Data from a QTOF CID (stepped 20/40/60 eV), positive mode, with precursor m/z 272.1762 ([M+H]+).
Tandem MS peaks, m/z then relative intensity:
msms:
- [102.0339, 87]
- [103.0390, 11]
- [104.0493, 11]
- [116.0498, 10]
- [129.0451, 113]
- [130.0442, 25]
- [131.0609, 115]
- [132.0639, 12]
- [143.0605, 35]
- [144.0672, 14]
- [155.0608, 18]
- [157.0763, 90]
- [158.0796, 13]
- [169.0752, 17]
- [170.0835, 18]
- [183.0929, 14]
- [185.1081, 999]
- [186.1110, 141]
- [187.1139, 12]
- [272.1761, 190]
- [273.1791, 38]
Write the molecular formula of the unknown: C16H21N3O. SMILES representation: N#Cc1ccc(N2CCC(NC3CC(O)C3)CC2)cc1. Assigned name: 4-(4-{[(1s,3s)-3-hydroxycyclobutyl]amino}piperidin-1-yl)benzonitrile.
